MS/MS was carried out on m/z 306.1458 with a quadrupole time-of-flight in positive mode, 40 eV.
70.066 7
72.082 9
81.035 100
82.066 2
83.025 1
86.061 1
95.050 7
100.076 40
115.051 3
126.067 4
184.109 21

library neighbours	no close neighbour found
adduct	[M+H]+
formula	C15H19N3O4
groups	amide; morpholine; furan
smiles	Cc1noc(C2CN(C(=O)CCc3ccco3)CC(C)O2)n1
